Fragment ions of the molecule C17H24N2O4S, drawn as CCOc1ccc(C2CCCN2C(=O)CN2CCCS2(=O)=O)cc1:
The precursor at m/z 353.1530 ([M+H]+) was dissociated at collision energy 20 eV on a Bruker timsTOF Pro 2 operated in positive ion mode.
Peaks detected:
(134.028 57) C4H8NO2S+;(147.081 6) C10H11O+;(175.112 41) C12H15O+;(179.049 3);(203.086 22);(231.080 100);(353.153 20) C17H25N2O4S+
